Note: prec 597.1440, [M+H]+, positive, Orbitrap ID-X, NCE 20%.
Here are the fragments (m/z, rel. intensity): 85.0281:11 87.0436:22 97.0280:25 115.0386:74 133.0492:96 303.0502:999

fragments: 303.0502 C15H11O7+; 133.0492 C5H9O4+; 115.0386 C5H7O3+
formula: C26H28O16
rdbe: 13
groups: phenol; alcohol; glycoside; benzene ring
smiles: O=c1c(OC2OC(CO)C(O)C(O)C2OC2OCC(O)(CO)C2O)c(-c2ccc(O)c(O)c2)oc2cc(O)cc(O)c12
